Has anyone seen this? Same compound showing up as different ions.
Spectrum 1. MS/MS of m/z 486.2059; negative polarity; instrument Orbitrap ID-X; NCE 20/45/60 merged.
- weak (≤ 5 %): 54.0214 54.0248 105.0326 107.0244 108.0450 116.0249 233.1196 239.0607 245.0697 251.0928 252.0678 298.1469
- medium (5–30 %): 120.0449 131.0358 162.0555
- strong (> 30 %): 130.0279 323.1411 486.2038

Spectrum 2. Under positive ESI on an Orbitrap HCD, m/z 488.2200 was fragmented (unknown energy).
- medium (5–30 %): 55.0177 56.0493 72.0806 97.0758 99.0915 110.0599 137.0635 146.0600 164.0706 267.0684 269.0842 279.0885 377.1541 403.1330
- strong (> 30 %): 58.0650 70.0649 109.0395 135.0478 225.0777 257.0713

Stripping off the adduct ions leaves 487.2132 from 486.2059 as [M-H]-; 487.2127 from 488.2200 as [M+H]+.
Formula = C26H26FN7O2
Fragments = from the [M+H]+ precursor, 135.0478 C8H6FN+; 72.0806 C4H10N+; 70.0649 C4H8N+; 58.0650 C3H8N+; 56.0493 C3H6N+
Class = Diazinanes / Piperazines
Smiles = n1c(Nc2ccc(N3CCN(C)CC3)c(F)c2)nc2[nH]ccc2c1Oc1cccc(NC(=O)C=C)c1
Name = Avitinib
